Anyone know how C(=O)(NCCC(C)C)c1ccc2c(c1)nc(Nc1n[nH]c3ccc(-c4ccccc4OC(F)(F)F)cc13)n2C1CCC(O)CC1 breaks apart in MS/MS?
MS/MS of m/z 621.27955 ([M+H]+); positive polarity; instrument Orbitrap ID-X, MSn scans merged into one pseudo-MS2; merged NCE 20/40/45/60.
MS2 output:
523.20645[1.00] C27H26F3N6O2+; 410.12268[0.55] C21H15F3N5O+; 232.05731[0.54]; 621.27994[0.53] C33H36F3N6O3+; 249.05254[0.40]; 81.06958[0.22] C6H9+; 132.05534[0.14] C7H6N3+; 252.06390[0.11]
